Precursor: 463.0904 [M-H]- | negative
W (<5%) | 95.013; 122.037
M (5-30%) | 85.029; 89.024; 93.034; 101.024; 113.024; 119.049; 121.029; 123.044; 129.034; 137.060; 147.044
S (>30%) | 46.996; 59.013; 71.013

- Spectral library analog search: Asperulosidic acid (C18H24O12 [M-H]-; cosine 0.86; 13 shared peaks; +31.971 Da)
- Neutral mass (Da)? 464.0988
- Which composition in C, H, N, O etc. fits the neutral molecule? C18H24O12S
- Assigned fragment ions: 147.044 C9H7O2-, 121.029 C7H5O2-, 119.049 C8H7O-, 101.024 C4H5O3-, 89.024 C3H5O3-, 71.013 C3H3O2-, 59.013 C2H3O2-, 46.996 CH3S-
- Any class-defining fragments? 113.024 = hexuronic-acid or hexose ring fragment; 59.013 = acetate or sugar cross-ring ion
- Biosynthetic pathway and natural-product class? Terpenoids; Monoterpenoids; Iridoids monoterpenoids
- Structure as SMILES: CSC(=O)OCC1=CC(O)C2C(C(=O)O)=COC(OC3OC(CO)C(O)C(O)C3O)C12
- Assigned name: paederosidic acid
- Where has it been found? Paederia scandens, Paederia foetida, Saprosma scortechinii
- Instrument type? Orbitrap ID-X
- Which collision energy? 60% (normalized)
